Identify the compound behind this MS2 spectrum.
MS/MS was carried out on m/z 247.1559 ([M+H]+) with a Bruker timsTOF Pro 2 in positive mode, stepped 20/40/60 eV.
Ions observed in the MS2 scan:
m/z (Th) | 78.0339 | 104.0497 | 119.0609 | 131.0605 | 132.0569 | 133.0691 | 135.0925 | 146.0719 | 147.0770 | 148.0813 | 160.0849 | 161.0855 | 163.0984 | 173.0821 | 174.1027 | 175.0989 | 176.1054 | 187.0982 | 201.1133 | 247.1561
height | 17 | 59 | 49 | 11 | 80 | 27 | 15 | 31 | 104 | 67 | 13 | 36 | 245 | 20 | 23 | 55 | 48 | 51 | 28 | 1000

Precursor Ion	C13H19N4O+
Formula	C13H18N4O
Groups	pyridine; pyrazole
Smiles	Cc1nn(C)c2nccc(NCC3CCCO3)c12
